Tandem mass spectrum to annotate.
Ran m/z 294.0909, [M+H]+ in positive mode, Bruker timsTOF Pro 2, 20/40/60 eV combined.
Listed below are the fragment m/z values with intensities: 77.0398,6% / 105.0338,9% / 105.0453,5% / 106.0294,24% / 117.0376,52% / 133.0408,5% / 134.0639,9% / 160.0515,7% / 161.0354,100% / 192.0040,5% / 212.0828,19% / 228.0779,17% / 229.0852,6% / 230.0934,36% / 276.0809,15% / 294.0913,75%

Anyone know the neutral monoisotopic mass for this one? 293.0834
State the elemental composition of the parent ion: C13H16N3O3S+
Main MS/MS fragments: 276.0809 C13H14N3O2S+, 230.0934 C12H12N3O2+, 228.0779 C12H10N3O2+, 212.0828 C12H10N3O+, 161.0354 C8H5N2O2+, 160.0515 C8H6N3O+, 134.0639 C5H12NOS+, 117.0376 C5H9OS+
How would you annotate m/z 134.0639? C5H12NOS+
MolecularFormula: C13H15N3O3S
Functional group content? amide; furan; pyrazole
Structure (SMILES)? CS(=O)C1(CNC(=O)c2cc(-c3ccco3)[nH]n2)CC1
